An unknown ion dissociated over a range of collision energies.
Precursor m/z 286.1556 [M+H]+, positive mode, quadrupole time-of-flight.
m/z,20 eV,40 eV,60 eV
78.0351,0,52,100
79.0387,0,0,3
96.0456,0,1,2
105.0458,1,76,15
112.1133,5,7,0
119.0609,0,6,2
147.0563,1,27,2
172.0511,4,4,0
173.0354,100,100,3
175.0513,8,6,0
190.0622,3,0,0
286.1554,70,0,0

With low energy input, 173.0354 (C9H5N2O2+) is the prominent product ion; with high energy input, 78.0351 (C5H4N+) is.
FORMULA	C16H19N3O2
SMILES	CC1CCC(NC(=O)c2cnc3ccccn3c2=O)CC1
